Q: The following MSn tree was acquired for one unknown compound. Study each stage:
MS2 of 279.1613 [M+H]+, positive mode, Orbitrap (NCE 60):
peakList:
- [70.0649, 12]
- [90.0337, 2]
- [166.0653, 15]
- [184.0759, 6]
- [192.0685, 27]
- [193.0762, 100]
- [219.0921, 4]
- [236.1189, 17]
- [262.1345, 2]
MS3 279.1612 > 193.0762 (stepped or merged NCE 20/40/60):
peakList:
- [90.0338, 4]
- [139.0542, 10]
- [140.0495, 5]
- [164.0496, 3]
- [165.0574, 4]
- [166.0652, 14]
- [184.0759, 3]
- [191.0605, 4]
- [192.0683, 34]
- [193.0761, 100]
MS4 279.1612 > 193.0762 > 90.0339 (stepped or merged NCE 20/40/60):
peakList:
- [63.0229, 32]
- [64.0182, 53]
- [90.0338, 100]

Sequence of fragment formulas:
C17H19N4+ -(C4H10N2)-> C13H9N2+ -(C7H5N)-> C6H4N+
Formula: C17H18N4
Smiles: c1ccc2c(c1)N=C(N1CCNCC1)c1ccccc1N2
Name: DREADD agonist 21
